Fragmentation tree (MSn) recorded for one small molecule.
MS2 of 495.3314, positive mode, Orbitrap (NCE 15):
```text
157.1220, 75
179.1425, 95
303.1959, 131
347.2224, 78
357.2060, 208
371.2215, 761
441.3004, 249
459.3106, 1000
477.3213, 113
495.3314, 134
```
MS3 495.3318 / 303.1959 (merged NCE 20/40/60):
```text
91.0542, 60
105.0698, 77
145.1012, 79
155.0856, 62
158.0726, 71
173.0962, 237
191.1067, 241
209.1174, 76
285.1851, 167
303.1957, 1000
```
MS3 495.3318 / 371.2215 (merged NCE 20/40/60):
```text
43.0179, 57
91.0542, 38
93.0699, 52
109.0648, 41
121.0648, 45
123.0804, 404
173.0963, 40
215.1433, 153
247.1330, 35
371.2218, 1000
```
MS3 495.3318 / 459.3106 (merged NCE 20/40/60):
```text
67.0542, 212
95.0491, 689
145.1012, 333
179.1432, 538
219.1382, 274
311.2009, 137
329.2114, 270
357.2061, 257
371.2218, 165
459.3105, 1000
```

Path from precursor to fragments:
C28H47O7+, minus C9H20O4 gives C19H27O3+
C28H47O7+, minus C5H16O3 gives C23H31O4+
C28H47O7+, minus H4O2 gives C28H43O5+
- Precursor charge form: [M+H]+
- Which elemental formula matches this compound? C28H46O7
- Biosynthetic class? Terpenoids; Steroids
- Structure, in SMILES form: CC(CC(O)C(C)(O)C1CCC2(O)C3=CC(=O)C4CC(O)C(O)CC4(C)C3CCC12C)C(C)(C)O
- Name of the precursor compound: Makisteron-A
